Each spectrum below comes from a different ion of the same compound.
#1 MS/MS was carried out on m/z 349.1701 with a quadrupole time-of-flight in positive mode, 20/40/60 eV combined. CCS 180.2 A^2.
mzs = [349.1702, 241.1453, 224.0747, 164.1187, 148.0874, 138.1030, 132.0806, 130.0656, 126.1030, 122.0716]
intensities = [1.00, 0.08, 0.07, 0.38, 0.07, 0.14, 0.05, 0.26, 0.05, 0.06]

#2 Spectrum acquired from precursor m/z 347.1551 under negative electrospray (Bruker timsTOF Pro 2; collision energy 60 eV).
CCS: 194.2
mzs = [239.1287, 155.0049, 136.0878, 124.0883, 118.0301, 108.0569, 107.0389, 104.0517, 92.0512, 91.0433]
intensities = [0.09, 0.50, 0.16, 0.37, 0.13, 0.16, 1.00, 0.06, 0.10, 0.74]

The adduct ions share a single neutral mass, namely 348.1628 from 349.1701 as [M+H]+; 348.1624 from 347.1551 as [M-H]-.
1. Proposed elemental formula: C17H24N4O2S
2. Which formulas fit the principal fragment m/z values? from the [M+H]+ precursor, 241.1453 C14H17N4+; 164.1187 C9H14N3+; 148.0874 C8H10N3+; 138.1030 C7H12N3+; 130.0656 C9H8N+
3. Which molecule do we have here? N-[4-(ethanesulfonyl)phenyl]-2-(propan-2-yl)-5H,6H,7H,8H-[1,2,4]triazolo[1,5-a]pyridin-6-amine
4. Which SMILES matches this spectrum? CCS(=O)(=O)c1ccc(NC2CCc3nc(C(C)C)nn3C2)cc1
